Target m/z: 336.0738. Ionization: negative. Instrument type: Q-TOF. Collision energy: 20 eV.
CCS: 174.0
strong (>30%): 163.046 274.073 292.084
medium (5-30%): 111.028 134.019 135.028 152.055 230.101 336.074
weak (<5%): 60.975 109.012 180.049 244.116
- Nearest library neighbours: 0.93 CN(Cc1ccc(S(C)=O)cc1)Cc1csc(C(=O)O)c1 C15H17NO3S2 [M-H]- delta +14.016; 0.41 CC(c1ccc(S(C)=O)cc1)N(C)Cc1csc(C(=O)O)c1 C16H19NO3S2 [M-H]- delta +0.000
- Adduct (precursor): [M-H]-
- Candidate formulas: C14H19ClF2NO2P (+0.2 ppm), C16H19NO3S2 (+1.3 ppm), C10H16ClF4N3O3 (-1.6 ppm), C15H15NO8 (+3.9 ppm), C15H16ClN3O4 (-5.5 ppm); 79 CHNOPSFCl formulas within 10 ppm
- What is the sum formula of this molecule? C16H19NO3S2
- Elemental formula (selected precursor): C16H18NO3S2-
- Fragment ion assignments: 292.084 C15H18NOS2-; 274.073 C15H16NS2-; 230.101 C14H16NS-; 163.046 C9H9NS-; 135.028 C8H7S-
- Molecular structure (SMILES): Cc1sc(C(=O)O)cc1CN(C)Cc1ccc(S(C)=O)cc1
